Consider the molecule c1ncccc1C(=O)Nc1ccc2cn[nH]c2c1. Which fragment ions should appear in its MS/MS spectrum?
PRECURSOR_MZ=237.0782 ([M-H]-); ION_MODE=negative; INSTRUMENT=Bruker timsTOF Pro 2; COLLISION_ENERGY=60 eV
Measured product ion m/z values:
strong (>30%): 78.036 [C5H4N-] 115.030 [C7H3N2-] 158.036 [C8H4N3O-]
medium (5-30%): 89.014 102.035 [C7H4N-] 129.034 130.030 130.039 157.028
weak (<5%): 113.015 [C7HN2-] 131.049 159.034
CCS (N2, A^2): 152.9
